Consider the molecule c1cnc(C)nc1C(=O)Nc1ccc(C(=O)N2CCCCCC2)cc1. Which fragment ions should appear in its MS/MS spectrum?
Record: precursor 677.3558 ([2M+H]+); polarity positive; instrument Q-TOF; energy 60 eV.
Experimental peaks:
[339.1815,1.00] = C19H23N4O2+
[321.1727,0.04] = C19H21N4O+
[240.0772,0.78] = C13H10N3O2+
[126.0919,0.08] = C7H12NO+
[120.0437,0.02] = C7H6NO+
CCS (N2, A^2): 272.0
